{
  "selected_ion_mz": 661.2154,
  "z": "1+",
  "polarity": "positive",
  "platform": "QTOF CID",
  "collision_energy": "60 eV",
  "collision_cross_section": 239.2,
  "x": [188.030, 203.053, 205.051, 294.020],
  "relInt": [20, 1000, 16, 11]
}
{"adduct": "[2M+H]+", "formula": "C17H18N2O3S", "smiles": "c1cc(-c2ccc(CNC(=O)C3CCC(=O)N3)s2)ccc1OC"}
